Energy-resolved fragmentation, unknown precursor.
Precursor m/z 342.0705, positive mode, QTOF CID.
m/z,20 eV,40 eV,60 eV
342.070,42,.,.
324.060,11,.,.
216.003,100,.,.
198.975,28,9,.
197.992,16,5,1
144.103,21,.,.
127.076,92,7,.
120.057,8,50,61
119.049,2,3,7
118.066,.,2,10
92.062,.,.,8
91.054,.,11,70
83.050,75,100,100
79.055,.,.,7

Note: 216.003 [C8H11BrNO+] is the top peak at low CE, replaced by 83.050 [C5H7O+] once the energy is high.
Question: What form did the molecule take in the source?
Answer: [M+H]+
Question: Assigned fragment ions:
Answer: 324.060 C15H19BrNO2+, 216.003 C8H11BrNO+, 198.975 C8H8BrO+, 197.992 C8H9BrN+, 144.103 C7H14NO2+, 127.076 C7H11O2+, 120.057 C8H8O+, 118.066 C8H8N+
Question: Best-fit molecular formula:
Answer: C15H20BrNO3
Question: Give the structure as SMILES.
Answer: O=C(CC1CCOCC1)NC(CO)c1cccc(Br)c1
